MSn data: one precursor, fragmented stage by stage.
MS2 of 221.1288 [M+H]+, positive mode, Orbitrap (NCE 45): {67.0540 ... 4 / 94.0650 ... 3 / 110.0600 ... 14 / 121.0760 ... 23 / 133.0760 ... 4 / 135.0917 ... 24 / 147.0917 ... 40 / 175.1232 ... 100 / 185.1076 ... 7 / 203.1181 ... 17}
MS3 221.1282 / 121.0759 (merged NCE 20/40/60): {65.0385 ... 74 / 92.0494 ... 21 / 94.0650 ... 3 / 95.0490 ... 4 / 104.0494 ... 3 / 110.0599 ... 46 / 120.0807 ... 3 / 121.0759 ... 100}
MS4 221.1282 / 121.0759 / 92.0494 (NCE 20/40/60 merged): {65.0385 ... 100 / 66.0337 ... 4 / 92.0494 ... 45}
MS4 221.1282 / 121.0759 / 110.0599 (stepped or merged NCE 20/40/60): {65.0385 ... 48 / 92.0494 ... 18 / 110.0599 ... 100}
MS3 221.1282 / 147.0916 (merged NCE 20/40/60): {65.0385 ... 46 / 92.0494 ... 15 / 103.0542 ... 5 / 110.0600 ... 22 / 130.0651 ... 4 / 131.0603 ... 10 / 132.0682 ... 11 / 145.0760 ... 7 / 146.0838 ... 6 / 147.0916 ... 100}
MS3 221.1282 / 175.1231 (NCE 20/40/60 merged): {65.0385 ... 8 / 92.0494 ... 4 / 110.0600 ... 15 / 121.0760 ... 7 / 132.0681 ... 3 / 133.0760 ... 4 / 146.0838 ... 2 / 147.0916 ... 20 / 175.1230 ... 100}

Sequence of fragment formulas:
C12H17N2O2+, minus C5H8O2 gives C7H9N2+, minus CH3N gives C6H6N+
C12H17N2O2+, minus C3H6O2 gives C9H11N2+
C12H17N2O2+, minus CH2O2 gives C11H15N2+
Question: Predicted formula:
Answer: C12H16N2O2
Question: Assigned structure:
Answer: Cc1ccc(N2CCCC(C(=O)O)C2)nc1
Question: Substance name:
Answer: 1-(5-METHYLPYRIDIN-2-YL)PIPERIDINE-3-CARBOXYLIC ACID
